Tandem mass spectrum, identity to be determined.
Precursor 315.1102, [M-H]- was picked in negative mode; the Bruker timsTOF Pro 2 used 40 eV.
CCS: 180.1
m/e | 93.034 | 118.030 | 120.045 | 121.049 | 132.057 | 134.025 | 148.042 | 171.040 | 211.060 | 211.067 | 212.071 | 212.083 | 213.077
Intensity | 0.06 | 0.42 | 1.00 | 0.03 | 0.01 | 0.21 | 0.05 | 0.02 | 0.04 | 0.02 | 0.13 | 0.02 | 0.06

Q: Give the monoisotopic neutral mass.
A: 316.1172
Q: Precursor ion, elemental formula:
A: C15H15N4O4-
Q: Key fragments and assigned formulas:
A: 148.042 C8H6NO2-, 134.025 C7H4NO2-, 120.045 C7H6NO-, 118.030 C7H4NO-
Q: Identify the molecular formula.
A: C15H16N4O4
Q: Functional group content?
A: amide; methoxy; benzene ring; pyrazole
Q: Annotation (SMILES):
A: c1cccc2c1oc(=O)n2CC(=O)Nc1ccn(CCOC)n1
Q: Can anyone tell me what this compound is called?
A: N-[1-(2-methoxyethyl)-1H-pyrazol-3-yl]-2-(2-oxo-2,3-dihydro-1,3-benzoxazol-3-yl)acetamide
